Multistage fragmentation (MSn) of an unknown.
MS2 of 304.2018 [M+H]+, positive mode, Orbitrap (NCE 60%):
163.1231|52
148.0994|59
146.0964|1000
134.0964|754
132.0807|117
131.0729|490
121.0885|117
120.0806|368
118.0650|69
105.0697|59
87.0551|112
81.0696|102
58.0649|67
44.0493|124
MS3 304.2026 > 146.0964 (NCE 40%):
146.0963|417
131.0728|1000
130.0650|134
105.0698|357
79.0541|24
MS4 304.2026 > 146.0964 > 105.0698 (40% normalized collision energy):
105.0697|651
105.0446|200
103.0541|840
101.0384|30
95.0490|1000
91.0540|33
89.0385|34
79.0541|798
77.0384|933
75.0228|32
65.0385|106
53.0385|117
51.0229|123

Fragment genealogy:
C17H26N3O2+ -(C7H14N2O2)-> C10H12N+ -(C2H3N)-> C8H9+
Predicted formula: C17H25N3O2. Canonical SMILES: C1(NC(=O)N2CCN(C)c3ccccc3C2)CCC(O)CC1. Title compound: 1-methyl-N-[(1r,4r)-4-hydroxycyclohexyl]-2,3,4,5-tetrahydro-1H-1,4-benzodiazepine-4-carboxamide.
